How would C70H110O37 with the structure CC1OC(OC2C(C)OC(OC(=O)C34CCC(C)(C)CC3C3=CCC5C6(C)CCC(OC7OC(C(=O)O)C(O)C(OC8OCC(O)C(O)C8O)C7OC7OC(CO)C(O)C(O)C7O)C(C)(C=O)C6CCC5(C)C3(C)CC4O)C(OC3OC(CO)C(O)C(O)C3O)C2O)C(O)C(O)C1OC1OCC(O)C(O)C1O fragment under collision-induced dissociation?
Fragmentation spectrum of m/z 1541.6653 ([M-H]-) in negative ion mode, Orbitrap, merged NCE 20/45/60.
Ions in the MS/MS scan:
MAJOR [above 30% of base peak]	71.0135 [C3H3O2-], 85.0294 [C4H5O2-], 89.0242 [C3H5O3-], 101.0241 [C4H5O3-], 113.0242 [C5H5O3-]
